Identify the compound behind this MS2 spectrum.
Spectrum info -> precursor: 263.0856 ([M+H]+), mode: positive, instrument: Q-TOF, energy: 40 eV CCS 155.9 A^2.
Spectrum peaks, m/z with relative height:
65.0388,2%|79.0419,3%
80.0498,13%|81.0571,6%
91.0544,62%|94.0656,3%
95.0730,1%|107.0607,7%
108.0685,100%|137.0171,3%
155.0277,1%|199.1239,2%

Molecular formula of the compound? C13H14N2O2S
Connectivity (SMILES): Cc1ccncc1NS(=O)(=O)Cc1ccccc1
